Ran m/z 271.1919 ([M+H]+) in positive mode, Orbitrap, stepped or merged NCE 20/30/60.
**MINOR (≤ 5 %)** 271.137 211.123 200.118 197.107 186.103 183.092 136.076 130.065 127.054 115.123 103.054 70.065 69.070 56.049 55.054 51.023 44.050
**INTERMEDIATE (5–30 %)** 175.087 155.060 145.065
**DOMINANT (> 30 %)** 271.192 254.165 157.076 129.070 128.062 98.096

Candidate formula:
C16H22N4
Give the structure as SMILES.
CC1CC(N)CCN1Cc1cc(-c2ccccc2)n[nH]1
